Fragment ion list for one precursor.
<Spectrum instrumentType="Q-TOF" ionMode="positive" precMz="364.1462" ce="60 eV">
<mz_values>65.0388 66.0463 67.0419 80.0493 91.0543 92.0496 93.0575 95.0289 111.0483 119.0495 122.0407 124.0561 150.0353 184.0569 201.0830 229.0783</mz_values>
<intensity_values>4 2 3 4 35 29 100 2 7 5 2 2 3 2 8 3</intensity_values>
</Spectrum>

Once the [M+H]+ adduct is accounted for, M = 364.1462 - 1.0073 = 363.1389 Da.
Formula: C21H18FN3O2, +1.7 ppm, RDBE 14 (one of 86 candidates at 10 ppm).
Going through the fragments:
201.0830 C12H10FN2+, loss of C9H9NO2
119.0495 C8H7O+, loss of C13H12FN3O
111.0483 C6H6FN+, loss of C15H13N2O2
93.0575 C6H7N+, loss of C15H12FN2O2
92.0496 C6H6N+, loss of C15H13FN2O2
91.0543 C7H7+, loss of C14H12FN3O2; benzyl/tropylium
65.0388 C5H5+, loss of C16H14FN3O2
Structural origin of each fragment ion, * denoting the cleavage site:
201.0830 *N(Cc1cccnc1)c1ccc(F)cc1
119.0495 *C1COc2ccccc21
111.0483 *N(*)c1ccc(F)cc1
93.0575 *Cc1cccnc1
Best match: 3-(2,3-dihydro-1-benzofuran-3-yl)-1-(4-fluorophenyl)-1-[(pyridin-3-yl)methyl]urea (C21H18FN3O2), SMILES O=C(NC1COc2ccccc21)N(Cc1cccnc1)c1ccc(F)cc1
